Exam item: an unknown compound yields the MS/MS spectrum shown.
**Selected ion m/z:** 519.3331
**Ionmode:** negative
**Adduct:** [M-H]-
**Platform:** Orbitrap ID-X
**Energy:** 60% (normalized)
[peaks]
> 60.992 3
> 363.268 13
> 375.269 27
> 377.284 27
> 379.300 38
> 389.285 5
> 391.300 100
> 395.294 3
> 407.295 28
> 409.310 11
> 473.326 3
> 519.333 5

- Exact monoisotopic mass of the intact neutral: 520.3400
- Determine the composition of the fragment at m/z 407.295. C28H39O2-
- Anyone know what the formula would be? C30H48O7
- Compound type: Lipids and lipid-like molecules > Prenol lipids
- NP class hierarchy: Terpenoids; Triterpenoids; Oleanane triterpenoids
- Anyone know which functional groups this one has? carboxylic acid; alcohol
- Compound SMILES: CC1(C)CCC2(C(=O)O)C(O)CC3(C)C(=CCC4C5(C)CC(O)C(O)C(CO)(CO)C5CCC43C)C2C1
- What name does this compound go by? Platicodigenin
